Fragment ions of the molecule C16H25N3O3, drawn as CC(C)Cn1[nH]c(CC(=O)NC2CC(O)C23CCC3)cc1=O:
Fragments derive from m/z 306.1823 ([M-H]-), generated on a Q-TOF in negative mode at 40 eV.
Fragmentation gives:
96.0335	50	C4H4N2O-
97.0410	16	C4H5N2O-
109.0413	8	C5H5N2O-
125.0974	2
153.1035	100	C8H13N2O-
179.0831	5	C9H11N2O2-
CCS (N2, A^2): 178.7
